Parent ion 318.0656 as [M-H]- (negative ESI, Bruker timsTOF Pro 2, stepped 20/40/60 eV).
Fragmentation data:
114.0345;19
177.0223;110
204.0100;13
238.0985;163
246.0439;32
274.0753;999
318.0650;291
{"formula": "C15H14ClN3O3", "smiles": "O=C(c1cc(-c2ccccc2Cl)[nH]n1)N1CCCC1C(=O)O", "name": "1-[5-(2-chlorophenyl)-1H-pyrazole-3-carbonyl]pyrrolidine-2-carboxylic acid"}
